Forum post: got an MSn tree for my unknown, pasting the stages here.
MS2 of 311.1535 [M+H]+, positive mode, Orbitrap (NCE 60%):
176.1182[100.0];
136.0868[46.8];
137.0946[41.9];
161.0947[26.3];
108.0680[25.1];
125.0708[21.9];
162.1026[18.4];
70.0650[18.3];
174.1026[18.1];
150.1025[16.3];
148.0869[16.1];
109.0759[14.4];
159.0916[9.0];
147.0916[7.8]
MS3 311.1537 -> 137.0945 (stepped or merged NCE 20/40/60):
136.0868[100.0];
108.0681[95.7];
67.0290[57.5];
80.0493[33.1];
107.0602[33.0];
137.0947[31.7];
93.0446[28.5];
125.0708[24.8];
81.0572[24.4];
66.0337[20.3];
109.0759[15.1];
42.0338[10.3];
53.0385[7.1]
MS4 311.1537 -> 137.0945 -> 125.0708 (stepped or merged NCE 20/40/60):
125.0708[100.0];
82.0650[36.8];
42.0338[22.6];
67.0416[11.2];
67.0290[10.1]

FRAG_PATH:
C14H23N4O2S+ -(C7H12NO2S)-> C7H11N3+
{"formula": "C14H22N4O2S", "smiles": "Cc1cc(C)nc(N2CCC(N(C)S(=O)(=O)C3CC3)C2)n1"}
